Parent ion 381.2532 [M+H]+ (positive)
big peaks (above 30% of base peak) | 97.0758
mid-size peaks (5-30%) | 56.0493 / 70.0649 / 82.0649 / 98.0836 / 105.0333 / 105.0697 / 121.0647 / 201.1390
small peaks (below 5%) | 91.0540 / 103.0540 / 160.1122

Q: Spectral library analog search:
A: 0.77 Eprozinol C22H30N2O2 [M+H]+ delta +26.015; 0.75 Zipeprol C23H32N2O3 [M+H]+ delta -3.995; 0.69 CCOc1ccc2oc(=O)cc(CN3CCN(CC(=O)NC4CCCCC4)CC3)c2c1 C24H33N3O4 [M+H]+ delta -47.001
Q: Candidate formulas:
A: C16H36N4O4S (+0.5 ppm), C24H32N2O2 (-1.2 ppm), C17H29FN8O (+2.9 ppm), C21H33FN2O3 (-4.2 ppm); 15 CHNOPSFCl formulas within 5 ppm
Q: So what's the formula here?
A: C24H32N2O2
Q: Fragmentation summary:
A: 201.1390 C13H17N2+; 105.0697 C8H9+; 105.0333 C7H5O+; 97.0758 C5H9N2+; 70.0649 C4H8N+
Q: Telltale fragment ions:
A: 105.0333 = benzoyl, 91.0540 = benzyl/tropylium
Q: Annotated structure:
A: CCOC(CN1CCN(CC(C)C(=O)c2ccccc2)CC1)c1ccccc1
Q: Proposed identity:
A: Eprazinone
Q: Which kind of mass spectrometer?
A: Orbitrap ID-X
Q: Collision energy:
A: 60% (normalized)
